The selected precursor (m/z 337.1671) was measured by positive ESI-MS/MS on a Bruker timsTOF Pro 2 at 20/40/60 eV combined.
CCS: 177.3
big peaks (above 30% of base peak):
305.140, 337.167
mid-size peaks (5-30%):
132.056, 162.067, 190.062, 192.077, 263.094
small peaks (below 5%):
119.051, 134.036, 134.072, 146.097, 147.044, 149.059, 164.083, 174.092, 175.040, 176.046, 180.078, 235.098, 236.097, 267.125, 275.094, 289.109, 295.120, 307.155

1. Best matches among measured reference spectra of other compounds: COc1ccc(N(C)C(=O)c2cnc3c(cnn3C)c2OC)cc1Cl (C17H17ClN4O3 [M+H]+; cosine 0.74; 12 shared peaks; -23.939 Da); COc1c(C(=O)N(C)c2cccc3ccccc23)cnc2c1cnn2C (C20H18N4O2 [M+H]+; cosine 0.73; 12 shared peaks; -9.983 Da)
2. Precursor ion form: [M+H]+
3. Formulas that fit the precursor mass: C8H23ClF2N8O2 (-0.7 ppm), C12H20N10S (+1.5 ppm), C11H24F4N4OS (-2.6 ppm), C19H20N4O2 (+3.6 ppm), C18H24O6 (+7.5 ppm); 41 CHNOPSFCl formulas within 10 ppm
4. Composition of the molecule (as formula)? C19H20N4O2
5. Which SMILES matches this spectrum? COc1c(C(=O)N2CC(C)Cc3ccccc32)cnc2c1cnn2C
